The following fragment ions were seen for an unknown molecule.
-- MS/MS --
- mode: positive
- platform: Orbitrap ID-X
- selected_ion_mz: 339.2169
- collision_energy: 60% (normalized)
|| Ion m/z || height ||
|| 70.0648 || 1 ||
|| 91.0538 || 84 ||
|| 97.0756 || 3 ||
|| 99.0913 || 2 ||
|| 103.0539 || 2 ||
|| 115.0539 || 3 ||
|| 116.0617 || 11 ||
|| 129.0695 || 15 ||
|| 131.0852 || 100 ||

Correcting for [M+H]+, the parent compound comes out at 339.2169 - 1.0073 = 338.2096 Da.
Accurate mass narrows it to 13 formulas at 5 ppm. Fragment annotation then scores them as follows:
C13H23FN10 +1.5 ppm, 100%
C20H26N4O -3.1 ppm, 100%
C20H31FOS +4.9 ppm, 98%
Tie-break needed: C20H26N4O = C13H23FN10 on fragment coverage. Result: C20H26N4O (-3.1 ppm, RDBE 10).
Main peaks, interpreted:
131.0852 C10H11+, loss of C10H16N4O
129.0695 C10H9+, loss of C10H18N4O
116.0617 C9H8+, loss of C11H19N4O
91.0538 C7H7+, loss of C13H20N4O; benzyl/tropylium
Substructure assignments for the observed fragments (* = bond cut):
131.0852 *CC(C)=Cc1ccccc1
129.0695 *CC(C)=Cc1ccccc1
116.0617 *C(C)=Cc1ccccc1
ID: CC(=Cc1ccccc1)CN1CCN(C)C(c2nc(C3CC3)no2)C1  FORMULA: C20H26N4O
